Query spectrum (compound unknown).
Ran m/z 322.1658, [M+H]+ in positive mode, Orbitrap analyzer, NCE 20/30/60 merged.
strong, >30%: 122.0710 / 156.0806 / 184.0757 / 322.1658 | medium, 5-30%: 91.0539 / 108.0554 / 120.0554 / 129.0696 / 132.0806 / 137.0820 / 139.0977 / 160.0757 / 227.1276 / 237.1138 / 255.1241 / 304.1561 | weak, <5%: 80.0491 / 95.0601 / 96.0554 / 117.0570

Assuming [M+H]+, what neutral mass results? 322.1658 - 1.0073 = 321.1585 Da.
Q: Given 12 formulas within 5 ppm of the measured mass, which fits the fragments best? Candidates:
C10H23N7O3S +0.7 ppm, 46%
C18H19N5O -1.4 ppm, 91%
C10H21ClFN9 -2.3 ppm, 76%
C13H19F4N5 +2.7 ppm, 51%
C15H20FN5O2 -4.9 ppm, 93%
Rather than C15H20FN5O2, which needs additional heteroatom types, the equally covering C18H19N5O is selected (-1.4 ppm, RDBE 12).
Explaining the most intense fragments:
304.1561 C18H18N5+, loss of water (H2O)
227.1276 C13H15N4+, loss of C5H5NO
184.0757 C12H10NO+, loss of C6H10N4
156.0806 C11H10N+, loss of C7H10N4O
132.0806 C9H10N+, loss of C9H10N4O
122.0710 C6H8N3+, loss of C12H12N2O
120.0554 C6H6N3+, loss of C12H14N2O
Here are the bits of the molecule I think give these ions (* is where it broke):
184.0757 *C(=O)C(c1ccccc1)n1cccc1
156.0806 *C(c1ccccc1)n1cccc1
122.0710 *CCNc1ncccn1
120.0554 *CCNc1ncccn1
Structure: O=C(NCCNc1ncccn1)C(c1ccccc1)n1cccc1 (C18H19N5O).
